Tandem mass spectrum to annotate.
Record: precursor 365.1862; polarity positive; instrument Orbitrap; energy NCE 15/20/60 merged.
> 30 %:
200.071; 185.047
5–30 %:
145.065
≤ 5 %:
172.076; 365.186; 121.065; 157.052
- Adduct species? [M+H]+
- What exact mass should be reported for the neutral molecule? 364.1787
- Assign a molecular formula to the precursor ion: C22H25N2O3+
- Annotated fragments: 200.071 C12H10NO2+; 185.047 C11H7NO2+; 145.065 C10H9O+
- The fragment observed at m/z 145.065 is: C10H9O+
- Neutral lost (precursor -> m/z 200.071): C10H15NO
- What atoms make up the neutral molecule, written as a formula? C22H24N2O3
- Rings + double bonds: 12
- Functional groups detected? amide; methoxy; benzene ring; indole
- Connectivity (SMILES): CCOc1ccccc1CCNC(=O)C=Cc1c[nH]c2c(OC)cccc12
